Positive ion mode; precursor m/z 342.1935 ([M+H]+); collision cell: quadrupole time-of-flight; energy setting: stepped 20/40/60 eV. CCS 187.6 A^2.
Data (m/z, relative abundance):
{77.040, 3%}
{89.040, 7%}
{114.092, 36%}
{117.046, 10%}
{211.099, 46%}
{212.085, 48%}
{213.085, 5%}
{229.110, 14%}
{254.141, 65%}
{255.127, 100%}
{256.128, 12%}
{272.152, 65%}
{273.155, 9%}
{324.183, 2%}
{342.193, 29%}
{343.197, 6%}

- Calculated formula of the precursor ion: C18H24N5O2+
- MS2 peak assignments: 272.152 C14H18N5O+; 255.127 C14H15N4O+; 254.141 C14H16N5+; 229.110 C12H13N4O+; 211.099 C12H11N4+; 114.092 C6H12NO+
- What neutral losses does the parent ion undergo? C4H8O2 (C4H8O2) to 254.141
- Class-specific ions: 77.040 = phenyl
- Anyone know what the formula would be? C18H23N5O2
- Degree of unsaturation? 10
- Canonical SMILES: CC(C)C(=O)NCCNC(=O)c1nc(C2CC2)n(-c2ccccc2)n1
